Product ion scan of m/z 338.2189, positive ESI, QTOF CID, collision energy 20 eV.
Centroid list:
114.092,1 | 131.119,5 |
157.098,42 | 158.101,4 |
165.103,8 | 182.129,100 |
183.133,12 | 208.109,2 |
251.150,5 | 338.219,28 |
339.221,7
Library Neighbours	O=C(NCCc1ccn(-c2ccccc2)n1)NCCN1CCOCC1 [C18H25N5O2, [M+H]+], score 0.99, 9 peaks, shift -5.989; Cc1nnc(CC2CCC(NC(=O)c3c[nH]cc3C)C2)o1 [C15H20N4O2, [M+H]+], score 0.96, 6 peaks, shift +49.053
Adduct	[M+H]+
Neutral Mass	337.2114
Candidate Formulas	C16H27N5O3 (+0.7 ppm), C13H28FN5O4 (-2.7 ppm), C11H28ClN9O (+3.2 ppm), C16H27F4N3 (-7.4 ppm); 15 CHNOPSFCl formulas within 10 ppm
Formula	C16H27N5O3
Smiles	CCc1n[nH]c(=O)c(CNC(=O)NCCN2CCOCC2)c1CC
